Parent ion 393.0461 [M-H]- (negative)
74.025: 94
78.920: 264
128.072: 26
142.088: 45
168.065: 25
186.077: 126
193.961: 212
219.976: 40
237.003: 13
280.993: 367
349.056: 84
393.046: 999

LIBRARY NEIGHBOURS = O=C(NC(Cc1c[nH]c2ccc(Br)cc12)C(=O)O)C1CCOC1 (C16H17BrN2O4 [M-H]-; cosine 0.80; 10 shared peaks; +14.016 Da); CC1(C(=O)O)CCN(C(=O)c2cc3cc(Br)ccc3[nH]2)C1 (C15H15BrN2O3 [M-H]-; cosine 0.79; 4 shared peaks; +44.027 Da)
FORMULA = C17H19BrN2O4
FRAGMENTS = 280.993 C11H10BrN2O2-; 193.961 C8H5BrN-; 186.077 C8H12NO4-; 78.920 Br-; 74.025 C2H4NO2-
SMILES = O=C(CC1CCOC1)NC(Cc1c[nH]c2ccc(Br)cc12)C(=O)O
INSTRUMENT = Bruker timsTOF Pro 2
COLLISION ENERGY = stepped 20/40/60 eV
CCS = 183.9
